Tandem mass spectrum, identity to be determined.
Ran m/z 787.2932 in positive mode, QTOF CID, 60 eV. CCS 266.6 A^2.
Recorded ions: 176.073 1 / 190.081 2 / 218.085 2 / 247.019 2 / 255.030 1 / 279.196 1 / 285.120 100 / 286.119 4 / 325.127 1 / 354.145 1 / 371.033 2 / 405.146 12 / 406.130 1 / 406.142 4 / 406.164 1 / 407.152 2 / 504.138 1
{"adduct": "[2M+Na]+", "formula": "C21H22N2O5", "smiles": "C(=O)(c1ccccc1O)N1CCCC1C(=O)Nc1ccc2c(c1)OCCCO2"}
